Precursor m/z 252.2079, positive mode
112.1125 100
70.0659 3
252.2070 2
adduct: [M+H]+
neutral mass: 251.1998
candidate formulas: C11H26FN3O2 (-1.1 ppm), C14H25N3O (+3.4 ppm), C7H22FN9 (+9.6 ppm)
formula: C14H25N3O
precursor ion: C14H26N3O+
rdbe: 4
smiles: C1CC(C)CCN1CC(=O)N1CC2CCC1CN2
instrument: Bruker timsTOF Pro 2
collision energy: 40 eV
ccs: 163.0
